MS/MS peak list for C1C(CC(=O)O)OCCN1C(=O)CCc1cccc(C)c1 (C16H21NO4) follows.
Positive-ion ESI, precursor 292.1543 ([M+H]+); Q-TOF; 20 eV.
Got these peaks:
86.061;54 [C4H8NO+]
105.070;93 [C8H9+]
110.060;20 [C6H8NO+]
119.086;482 [C9H11+]
128.071;666 [C6H10NO2+]
146.082;999 [C6H12NO3+]
292.155;497 [C16H22NO4+]
